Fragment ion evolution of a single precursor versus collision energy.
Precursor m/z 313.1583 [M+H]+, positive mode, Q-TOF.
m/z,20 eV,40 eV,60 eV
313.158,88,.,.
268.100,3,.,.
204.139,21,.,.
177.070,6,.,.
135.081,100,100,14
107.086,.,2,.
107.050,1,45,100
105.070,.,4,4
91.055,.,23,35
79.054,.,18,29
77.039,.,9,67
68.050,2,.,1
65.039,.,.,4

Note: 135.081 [C9H11O+] is the top peak at low CE, replaced by 107.050 [C7H7O+] once the energy is high.
Formula	C15H24N2O3S
Name	1-[(3-ethoxyphenyl)methyl]-N-ethylpyrrolidine-3-sulfonamide
Smiles	C1(S(=O)(=O)NCC)CCN(Cc2cccc(OCC)c2)C1
